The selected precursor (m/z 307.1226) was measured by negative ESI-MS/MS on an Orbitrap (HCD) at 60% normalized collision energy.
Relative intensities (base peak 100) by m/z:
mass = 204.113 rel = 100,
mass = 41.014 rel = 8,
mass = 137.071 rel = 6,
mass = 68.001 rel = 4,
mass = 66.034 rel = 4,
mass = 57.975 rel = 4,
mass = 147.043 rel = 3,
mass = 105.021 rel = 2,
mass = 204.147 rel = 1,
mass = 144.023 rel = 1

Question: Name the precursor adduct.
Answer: [M-H]-
Question: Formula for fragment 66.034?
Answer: C4H4N-
Question: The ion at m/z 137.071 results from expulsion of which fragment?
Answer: C7H10N2OS
Question: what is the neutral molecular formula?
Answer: C14H20N4O2S
Question: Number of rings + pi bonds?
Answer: 7
Question: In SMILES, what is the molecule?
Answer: COCc1nnc(NC(=O)C(CC(C)C)n2cccc2)s1
